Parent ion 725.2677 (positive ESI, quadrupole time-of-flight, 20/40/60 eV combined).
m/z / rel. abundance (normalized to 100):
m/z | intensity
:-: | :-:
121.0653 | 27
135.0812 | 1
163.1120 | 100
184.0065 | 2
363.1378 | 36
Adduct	[2M+H]+
Neutral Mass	362.1300
Formula	C18H22N2O4S
Smiles	CCCOc1ccc(CNC(=O)c2ccc(S(N)(=O)=O)cc2)c(C)c1
